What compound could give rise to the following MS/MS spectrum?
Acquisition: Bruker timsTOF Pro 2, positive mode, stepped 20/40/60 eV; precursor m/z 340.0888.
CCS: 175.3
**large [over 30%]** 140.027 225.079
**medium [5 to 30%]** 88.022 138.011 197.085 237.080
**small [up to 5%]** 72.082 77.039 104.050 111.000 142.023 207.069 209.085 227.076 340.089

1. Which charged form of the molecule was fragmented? [M+H]+
2. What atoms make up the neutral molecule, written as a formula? C15H18ClN3O2S
3. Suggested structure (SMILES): CN(C(=O)C1CSCN1)C1CCN(c2ccccc2Cl)C1=O
